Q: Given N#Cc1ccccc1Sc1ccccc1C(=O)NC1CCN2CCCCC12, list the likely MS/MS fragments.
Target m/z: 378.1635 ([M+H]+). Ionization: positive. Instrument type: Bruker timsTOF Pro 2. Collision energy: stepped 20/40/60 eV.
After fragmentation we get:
30-100%: [124.113, 238.033, 378.165]
5-30%: [96.081, 139.055, 183.027, 209.030, 240.031]
0-5%: [122.097, 211.030]
CCS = 188.2
